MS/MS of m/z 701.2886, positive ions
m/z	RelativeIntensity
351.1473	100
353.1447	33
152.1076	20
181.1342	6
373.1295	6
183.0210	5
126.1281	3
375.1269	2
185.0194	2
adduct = [2M+H]+
formula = C18H23ClN2O3
fragments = 351.1473 C18H24ClN2O3+, 183.0210 C9H8ClO2+, 181.1342 C10H17N2O+, 152.1076 C9H14NO+
groups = urea, benzene ring, pyrrolidine, aryl chloride
smiles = c12c(Cl)cc(CNC(=O)N3CCC4(CCCC4)C3)cc1OCCO2
name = N-[(8-chloro-2,3-dihydro-1,4-benzodioxin-6-yl)methyl]-2-azaspiro[4.4]nonane-2-carboxamide
instrument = Bruker timsTOF Pro 2
collision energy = 40 eV
ccs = 260.7
